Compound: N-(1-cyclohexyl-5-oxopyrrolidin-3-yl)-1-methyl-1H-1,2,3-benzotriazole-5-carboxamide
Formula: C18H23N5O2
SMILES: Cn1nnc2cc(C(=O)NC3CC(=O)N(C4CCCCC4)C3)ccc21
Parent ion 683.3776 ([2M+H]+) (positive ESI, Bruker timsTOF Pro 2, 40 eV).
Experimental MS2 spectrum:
160.0514 : 0.07 = C8H6N3O+, 166.1229 : 0.41 = C10H16NO+, 177.0784 : 0.05 = C8H9N4O+, 260.1145 : 0.05 = C12H14N5O2+, 342.1931 : 1.00 = C18H24N5O2+
